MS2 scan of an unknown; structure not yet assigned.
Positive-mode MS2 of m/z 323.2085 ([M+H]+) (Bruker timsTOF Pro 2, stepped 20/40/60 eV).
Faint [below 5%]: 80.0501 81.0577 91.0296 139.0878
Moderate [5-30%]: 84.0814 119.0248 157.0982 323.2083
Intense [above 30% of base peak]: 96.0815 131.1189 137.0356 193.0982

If [M+H]+ is correct, the neutral compound is 323.2085 - 1.0073 = 322.2012 Da.
Exam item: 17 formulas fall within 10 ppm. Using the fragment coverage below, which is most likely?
C9H26N10OS +0.1 ppm, 57%
C16H26N4O3 +2.3 ppm, 100%
C11H27ClN8O +4.9 ppm, 90%
C9H23FN10O2 +7.1 ppm, 57%
C11H24F2N8O -9.0 ppm, 57%
Since C16H26N4O3 explains more fragment intensity than any rival, it was chosen (+2.3 ppm, RDBE 6).
Taking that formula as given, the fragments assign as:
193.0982 C10H13N2O2+, loss of C6H14N2O
157.0982 C7H13N2O2+, loss of C9H14N2O
137.0356 C6H5N2O2+, loss of C10H22N2O
131.1189 C6H15N2O+, loss of C10H12N2O2
119.0248 C6H3N2O+, loss of C10H24N2O2
96.0815 C6H10N+, loss of C10H17N3O3
84.0814 C5H10N+, loss of C11H17N3O3
81.0577 C5H7N+, loss of C11H20N3O3
Candidate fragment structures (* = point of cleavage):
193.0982 *C(=O)Nc1ccc(OCC(C)C)nc1
157.0982 *C(=O)NCC1(O)CCN(C)C1
137.0356 *Oc1ccc(NC(*)=O)cn1
131.1189 *NCC1(O)CCN(C)C1
The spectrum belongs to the C16H26N4O3 compound CC(C)COc1ccc(NC(=O)NCC2(O)CCN(C)C2)cn1.
